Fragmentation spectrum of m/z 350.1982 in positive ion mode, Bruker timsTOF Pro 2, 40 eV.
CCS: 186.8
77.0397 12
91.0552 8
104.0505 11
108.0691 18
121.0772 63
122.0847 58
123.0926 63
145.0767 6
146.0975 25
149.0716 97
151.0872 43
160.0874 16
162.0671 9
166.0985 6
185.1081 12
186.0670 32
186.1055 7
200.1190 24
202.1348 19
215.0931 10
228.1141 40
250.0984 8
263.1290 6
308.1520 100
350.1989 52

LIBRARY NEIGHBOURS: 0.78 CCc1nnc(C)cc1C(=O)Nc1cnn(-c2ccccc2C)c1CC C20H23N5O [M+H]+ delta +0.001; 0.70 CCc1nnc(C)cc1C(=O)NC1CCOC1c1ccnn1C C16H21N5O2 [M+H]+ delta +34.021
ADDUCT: [M+H]+
FORMULA: C20H23N5O
GROUPS: amide, benzene ring, pyrazole
SMILES: CCc1nnc(C)cc1C(=O)Nc1cnn(-c2ccccc2)c1C(C)C
